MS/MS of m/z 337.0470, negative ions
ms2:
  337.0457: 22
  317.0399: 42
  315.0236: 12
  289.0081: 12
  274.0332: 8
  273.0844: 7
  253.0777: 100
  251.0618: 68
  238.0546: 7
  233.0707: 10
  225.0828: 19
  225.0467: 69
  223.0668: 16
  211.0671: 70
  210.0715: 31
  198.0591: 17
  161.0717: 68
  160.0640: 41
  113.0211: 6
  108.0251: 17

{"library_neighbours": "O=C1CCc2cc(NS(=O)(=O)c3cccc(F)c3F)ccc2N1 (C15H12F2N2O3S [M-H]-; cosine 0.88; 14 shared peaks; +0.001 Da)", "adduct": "[M-H]-", "formula": "C15H12F2N2O3S", "fragments": "317.0399 C15H10FN2O3S-, 289.0081 C13H6FN2O3S-, 161.0717 C9H9N2O-, 160.0640 C9H8N2O-, 113.0211 C6H3F2-", "neutral_losses": "FH (hydrogen fluoride) to 317.0399", "smiles": "O=C1CCc2cc(NS(=O)(=O)c3ccc(F)cc3F)ccc2N1", "instrument": "Bruker timsTOF Pro 2", "collision_energy": "40 eV", "ccs": "173.3"}
